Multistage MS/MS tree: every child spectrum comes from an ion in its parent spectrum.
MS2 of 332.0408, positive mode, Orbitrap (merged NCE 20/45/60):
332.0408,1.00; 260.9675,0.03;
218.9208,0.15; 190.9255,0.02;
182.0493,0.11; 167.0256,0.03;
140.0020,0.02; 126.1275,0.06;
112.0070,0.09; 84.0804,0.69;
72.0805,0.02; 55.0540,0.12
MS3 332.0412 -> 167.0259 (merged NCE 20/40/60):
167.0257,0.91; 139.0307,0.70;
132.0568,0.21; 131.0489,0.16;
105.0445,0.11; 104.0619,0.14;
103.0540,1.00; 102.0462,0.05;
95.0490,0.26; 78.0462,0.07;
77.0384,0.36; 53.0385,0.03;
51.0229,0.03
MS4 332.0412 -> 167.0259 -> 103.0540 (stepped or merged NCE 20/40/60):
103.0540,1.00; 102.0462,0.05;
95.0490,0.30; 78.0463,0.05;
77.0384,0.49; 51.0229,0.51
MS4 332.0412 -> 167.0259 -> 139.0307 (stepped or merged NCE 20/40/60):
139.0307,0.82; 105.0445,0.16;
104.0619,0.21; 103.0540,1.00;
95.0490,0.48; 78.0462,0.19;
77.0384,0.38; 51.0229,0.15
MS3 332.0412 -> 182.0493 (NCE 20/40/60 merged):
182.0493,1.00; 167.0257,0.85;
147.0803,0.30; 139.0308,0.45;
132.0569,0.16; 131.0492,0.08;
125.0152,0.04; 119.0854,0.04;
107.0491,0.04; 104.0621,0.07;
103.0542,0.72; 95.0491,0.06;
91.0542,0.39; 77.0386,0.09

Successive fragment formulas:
C14H20BrClNO+ -(C5H12BrN)-> C9H8ClO+ -(CO)-> C8H8Cl+
C14H20BrClNO+ -(C4H9BrN)-> C10H11ClO+
Which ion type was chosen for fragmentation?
[M+H]+
Formula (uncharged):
C14H19BrClNO
Structure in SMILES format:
Clc1cc(Br)ccc1OCCCCN1CCCC1
What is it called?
1-[4-(4-bromo-2-chlorophenoxy)butyl]pyrrolidine
